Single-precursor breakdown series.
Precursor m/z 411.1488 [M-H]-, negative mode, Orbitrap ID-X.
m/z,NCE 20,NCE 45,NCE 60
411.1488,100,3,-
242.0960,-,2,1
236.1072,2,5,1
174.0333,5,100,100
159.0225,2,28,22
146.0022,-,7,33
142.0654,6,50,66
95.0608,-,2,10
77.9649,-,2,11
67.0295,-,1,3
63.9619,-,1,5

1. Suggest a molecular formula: C21H24N4O3S
2. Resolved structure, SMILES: c1cccc2cccc(NC(=O)C3CCN(S(=O)(=O)c4cn(CC)cn4)CC3)c12
3. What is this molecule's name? 1-[(1-ETHYL-1H-IMIDAZOL-4-YL)SULFONYL]-N-(NAPHTHALEN-1-YL)PIPERIDINE-4-CARBOXAMIDE
